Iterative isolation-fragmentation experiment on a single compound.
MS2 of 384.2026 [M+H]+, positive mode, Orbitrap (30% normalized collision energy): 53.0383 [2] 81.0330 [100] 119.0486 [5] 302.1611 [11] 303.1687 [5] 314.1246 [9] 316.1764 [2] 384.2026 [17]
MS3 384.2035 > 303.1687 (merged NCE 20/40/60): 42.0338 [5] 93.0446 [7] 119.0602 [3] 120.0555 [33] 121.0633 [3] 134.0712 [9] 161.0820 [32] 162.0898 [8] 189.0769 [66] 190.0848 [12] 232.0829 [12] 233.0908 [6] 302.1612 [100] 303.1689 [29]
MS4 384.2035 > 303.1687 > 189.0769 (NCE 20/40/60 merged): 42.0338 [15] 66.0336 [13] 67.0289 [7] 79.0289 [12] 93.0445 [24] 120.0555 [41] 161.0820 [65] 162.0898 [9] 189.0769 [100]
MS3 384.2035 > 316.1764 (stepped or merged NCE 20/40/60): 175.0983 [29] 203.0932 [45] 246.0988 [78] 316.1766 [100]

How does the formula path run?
C20H26N5O3+ -(C4H4O)-> C16H22N5O2+
1. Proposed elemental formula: C20H25N5O3
2. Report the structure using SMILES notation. Cc1c(C)n2c3c(=O)n(CCC(C)C)c(=O)n(C)c3nc2n1Cc1ccco1
3. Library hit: 8-(furan-2-ylmethyl)-3-isopentyl-1,6,7-trimethyl-1H-imidazo[2,1-f]purine-2,4(3H,8H)-dione
